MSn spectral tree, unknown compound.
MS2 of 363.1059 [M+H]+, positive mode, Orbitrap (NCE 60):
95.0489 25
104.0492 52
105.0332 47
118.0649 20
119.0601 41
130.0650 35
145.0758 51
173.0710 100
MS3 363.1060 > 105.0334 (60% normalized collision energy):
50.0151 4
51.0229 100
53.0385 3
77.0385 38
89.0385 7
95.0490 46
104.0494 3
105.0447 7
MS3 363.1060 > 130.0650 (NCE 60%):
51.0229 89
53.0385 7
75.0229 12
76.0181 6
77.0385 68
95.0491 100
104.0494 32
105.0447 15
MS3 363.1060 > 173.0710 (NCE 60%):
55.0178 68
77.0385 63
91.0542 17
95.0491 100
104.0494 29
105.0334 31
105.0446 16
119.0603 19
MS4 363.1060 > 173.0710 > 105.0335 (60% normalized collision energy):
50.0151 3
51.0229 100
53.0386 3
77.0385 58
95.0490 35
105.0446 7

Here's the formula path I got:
C17H14F3N4O2+ -(C7H5F3N2O)-> C10H9N2O+
formula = C17H13F3N4O2
smiles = O=C(NCCc1nnc(-c2ccccc2)o1)c1ccnc(C(F)(F)F)c1
